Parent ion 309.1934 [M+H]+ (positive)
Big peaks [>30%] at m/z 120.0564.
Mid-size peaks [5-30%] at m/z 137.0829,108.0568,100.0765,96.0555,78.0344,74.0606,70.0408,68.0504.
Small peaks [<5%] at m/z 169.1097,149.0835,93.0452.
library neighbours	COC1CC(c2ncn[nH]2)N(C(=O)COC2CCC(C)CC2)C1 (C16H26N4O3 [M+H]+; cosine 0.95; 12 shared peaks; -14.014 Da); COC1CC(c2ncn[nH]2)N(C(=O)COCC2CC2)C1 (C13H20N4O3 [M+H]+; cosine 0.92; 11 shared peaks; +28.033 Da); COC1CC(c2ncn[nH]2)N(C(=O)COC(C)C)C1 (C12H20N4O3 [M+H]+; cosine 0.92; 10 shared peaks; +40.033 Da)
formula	C15H24N4O3
fragments	120.0564 C6H6N3+, 100.0765 C5H10NO+, 78.0344 C5H4N+, 74.0606 C3H8NO+, 70.0408 C2H4N3+
smiles	COC1CC(c2ncn[nH]2)N(C(=O)COC2CCCCC2)C1
instrument	Bruker timsTOF Pro 2
collision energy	60 eV
ccs	175.5
